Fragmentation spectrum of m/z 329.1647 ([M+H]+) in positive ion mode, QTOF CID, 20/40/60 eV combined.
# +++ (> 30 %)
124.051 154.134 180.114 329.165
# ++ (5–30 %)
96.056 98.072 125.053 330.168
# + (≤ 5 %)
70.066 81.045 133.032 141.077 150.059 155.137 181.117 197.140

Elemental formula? C14H24N4O3S. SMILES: CCC(C)n1nc(NC(=O)NC2(C)CCS(=O)(=O)C2)cc1C.
